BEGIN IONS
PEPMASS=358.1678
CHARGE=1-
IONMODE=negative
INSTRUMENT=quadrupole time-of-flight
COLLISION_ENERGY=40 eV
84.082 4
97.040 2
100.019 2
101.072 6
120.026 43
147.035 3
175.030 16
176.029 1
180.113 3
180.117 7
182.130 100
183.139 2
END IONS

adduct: [M-H]-
fragments: 182.130 C9H16N3O-; 120.026 C7H3FN-; 101.072 C4H9N2O-
formula: C18H22FN5O2
smiles: CC(C)N1C(=O)NC2CN(C(=O)NCc3ccc(C#N)c(F)c3)CCC21
